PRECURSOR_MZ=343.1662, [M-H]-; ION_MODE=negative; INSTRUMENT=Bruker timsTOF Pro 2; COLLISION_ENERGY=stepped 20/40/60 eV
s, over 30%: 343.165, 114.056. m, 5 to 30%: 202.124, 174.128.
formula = C19H24N2O4
fragments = 202.124 C13H16NO-; 174.128 C12H16N-; 114.056 C5H8NO2-
smiles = CC(C)c1ccc(N2CCC(C(=O)N3CCC(C(=O)O)C3)C2=O)cc1
